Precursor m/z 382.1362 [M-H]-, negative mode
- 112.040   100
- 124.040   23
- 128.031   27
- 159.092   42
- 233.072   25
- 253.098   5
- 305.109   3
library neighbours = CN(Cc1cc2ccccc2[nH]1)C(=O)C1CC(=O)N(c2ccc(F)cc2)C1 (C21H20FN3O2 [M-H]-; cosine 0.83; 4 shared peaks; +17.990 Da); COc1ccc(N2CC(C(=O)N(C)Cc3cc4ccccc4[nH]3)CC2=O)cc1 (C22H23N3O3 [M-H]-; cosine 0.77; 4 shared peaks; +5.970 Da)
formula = C21H19F2N3O2
groups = amide, lactam, benzene ring, indole, aryl fluoride
smiles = CN(Cc1cc2ccccc2[nH]1)C(=O)C1CC(=O)N(c2c(F)cccc2F)C1
name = 1-(2,6-difluorophenyl)-N-[(1H-indol-2-yl)methyl]-N-methyl-5-oxopyrrolidine-3-carboxamide
instrument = Orbitrap ID-X
collision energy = NCE 30%
